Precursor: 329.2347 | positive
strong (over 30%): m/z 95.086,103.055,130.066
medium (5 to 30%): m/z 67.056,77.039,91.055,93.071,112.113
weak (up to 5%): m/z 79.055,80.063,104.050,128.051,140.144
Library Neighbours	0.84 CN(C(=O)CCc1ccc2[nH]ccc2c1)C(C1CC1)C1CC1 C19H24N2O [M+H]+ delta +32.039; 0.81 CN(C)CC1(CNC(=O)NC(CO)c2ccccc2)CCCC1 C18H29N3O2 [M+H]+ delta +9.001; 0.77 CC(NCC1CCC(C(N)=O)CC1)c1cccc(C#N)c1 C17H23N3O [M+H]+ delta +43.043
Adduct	[M+H]+
Formula	C19H28N4O
Precursor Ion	C19H29N4O+
Diagnostic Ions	91.055 = benzyl/tropylium, 77.039 = phenyl
Groups	tertiary amine, nitrile, urea, benzene ring
Smiles	CN(C)CC1CCC(NC(=O)NCCc2cccc(C#N)c2)CC1
Instrument	Bruker timsTOF Pro 2
Collision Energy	60 eV
Ccs	176.2
